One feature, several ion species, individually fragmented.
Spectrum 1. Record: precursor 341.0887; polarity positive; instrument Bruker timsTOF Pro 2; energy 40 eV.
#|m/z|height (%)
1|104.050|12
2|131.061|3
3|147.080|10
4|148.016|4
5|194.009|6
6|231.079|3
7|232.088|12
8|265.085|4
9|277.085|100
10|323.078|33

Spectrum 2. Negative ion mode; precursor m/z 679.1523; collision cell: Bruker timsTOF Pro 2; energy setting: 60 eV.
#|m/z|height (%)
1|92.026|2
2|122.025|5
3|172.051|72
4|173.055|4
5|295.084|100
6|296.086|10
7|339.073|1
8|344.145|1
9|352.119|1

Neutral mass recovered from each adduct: 340.0814 from 341.0887 as [M+H]+, 340.0798 from 679.1523 as [2M-H]-.
1. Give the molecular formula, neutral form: C16H12N4O5
2. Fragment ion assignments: from the [2M-H]- precursor, 295.084 C15H11N4O3-, 172.051 C9H6N3O-, 122.025 C6H4NO2-
3. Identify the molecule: 3-[(4-methyl-1H-indazol-7-yl)carbamoyl]-5-nitrobenzoic acid
4. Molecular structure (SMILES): Cc1ccc(NC(=O)c2cc(C(=O)O)cc([N+](=O)[O-])c2)c2[nH]ncc12
